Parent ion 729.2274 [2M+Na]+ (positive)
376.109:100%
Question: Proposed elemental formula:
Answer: C16H17F2N3O4
Question: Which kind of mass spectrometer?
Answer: Bruker timsTOF Pro 2
Question: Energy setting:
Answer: 20/40/60 eV combined
Question: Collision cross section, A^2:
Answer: 250.1
